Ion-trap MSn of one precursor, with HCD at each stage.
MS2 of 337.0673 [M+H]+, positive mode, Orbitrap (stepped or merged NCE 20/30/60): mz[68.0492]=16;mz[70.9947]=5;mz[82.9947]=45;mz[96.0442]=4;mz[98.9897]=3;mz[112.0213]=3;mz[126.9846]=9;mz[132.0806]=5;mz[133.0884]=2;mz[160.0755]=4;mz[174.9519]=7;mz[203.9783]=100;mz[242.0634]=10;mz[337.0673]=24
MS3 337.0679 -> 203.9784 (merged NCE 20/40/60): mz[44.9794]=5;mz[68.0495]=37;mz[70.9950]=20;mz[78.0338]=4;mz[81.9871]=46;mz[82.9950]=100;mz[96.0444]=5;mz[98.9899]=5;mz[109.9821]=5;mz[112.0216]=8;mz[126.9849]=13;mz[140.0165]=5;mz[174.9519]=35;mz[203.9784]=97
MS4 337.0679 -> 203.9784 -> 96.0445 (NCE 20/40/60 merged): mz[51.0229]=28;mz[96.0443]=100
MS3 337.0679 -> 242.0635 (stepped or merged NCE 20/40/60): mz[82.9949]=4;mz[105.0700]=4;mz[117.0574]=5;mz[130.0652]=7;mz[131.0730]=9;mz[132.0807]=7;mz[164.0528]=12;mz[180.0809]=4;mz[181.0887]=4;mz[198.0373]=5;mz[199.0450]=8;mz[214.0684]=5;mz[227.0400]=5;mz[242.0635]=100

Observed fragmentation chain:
C15H17N2O3S2+ -(C9H11N)-> C6H6NO3S2+
C15H17N2O3S2+ -(CH5NO2S)-> C14H12NOS+
{"formula": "C15H16N2O3S2", "smiles": "CNS(=O)(=O)c1csc(C(=O)N2CCc3cccc(C)c32)c1"}
